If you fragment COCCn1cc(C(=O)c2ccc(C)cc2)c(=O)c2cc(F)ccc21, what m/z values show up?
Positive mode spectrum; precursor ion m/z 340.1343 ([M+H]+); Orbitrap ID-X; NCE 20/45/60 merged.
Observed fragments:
59.0489:509[C3H7O+] 190.0298:20[C10H5FNO2+] 208.0405:70 248.0718:167[C13H11FNO3+] 266.0826:572 340.1338:999[C20H19FNO3+]
